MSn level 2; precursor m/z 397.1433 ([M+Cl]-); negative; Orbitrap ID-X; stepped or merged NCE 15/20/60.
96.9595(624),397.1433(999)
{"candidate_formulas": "C21H22N4O2 (-1.0 ppm), C11H28F2N6OS2 (+1.4 ppm), C14H27FN6S2 (+4.5 ppm); 33 CHNOPSFCl formulas within 5 ppm", "formula": "C21H22N4O2", "rdbe": "13"}
